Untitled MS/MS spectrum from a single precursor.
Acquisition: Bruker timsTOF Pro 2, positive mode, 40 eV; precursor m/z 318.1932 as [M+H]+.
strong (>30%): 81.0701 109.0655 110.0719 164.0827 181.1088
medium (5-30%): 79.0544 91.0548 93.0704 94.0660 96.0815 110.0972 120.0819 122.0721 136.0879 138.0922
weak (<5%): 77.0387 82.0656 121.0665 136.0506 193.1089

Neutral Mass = 317.1852
Precursor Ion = C16H24N5O2+
Fragments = 181.1088 C8H13N4O+; 164.0827 C8H10N3O+; 110.0719 C5H8N3+; 109.0655 C7H9O+; 81.0701 C6H9+
Formula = C16H23N5O2
Rdbe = 8
Groups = amide, lactam, secondary amine, piperidine, pyrazole
Smiles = Cn1cc(N2CCC(NC(=O)C3CC34CCNCC4)C2=O)cn1
Name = N-[1-(1-methyl-1H-pyrazol-4-yl)-2-oxopyrrolidin-3-yl]-6-azaspiro[2.5]octane-1-carboxamide
